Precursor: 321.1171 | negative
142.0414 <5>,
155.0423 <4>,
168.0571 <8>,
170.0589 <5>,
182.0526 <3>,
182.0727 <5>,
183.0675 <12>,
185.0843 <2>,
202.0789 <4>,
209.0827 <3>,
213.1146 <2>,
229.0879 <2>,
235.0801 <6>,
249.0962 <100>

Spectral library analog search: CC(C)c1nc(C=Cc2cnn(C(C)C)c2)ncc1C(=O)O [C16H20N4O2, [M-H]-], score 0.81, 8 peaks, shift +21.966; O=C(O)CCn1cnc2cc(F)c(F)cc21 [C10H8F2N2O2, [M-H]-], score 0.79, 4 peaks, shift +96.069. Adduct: [M-H]-. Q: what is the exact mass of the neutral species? 322.1241. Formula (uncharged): C15H16F2N4O2. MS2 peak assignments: 249.0962 C12H11F2N4-, 235.0801 C11H9F2N4-, 183.0675 C10H7N4-, 155.0423 C7H5F2N2-. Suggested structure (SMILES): CC(C)c1nc(C=Cc2cnn(CC(F)F)c2)ncc1C(=O)O. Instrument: Bruker timsTOF Pro 2. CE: 40 eV. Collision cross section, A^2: 188.2.
